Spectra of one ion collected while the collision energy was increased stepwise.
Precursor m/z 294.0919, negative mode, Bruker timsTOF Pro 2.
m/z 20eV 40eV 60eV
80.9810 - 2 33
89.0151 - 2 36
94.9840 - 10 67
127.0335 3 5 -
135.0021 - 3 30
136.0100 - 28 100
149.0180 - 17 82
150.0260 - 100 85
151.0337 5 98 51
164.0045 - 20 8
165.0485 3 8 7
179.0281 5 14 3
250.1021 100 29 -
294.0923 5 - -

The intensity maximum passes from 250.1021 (C12H16N3OS-) at low energy to 136.0100 (C6H4N2S-) at high energy.
Adduct: [M-H]-
Formula: C13H17N3O3S
Smiles: C(C)(C)N(CC(=O)O)C(=O)c1cc2c(C)nn(C)c2s1
Name: 2-(1-{1,3-dimethyl-1H-thieno[2,3-c]pyrazol-5-yl}-N-(propan-2-yl)formamido)acetic acid
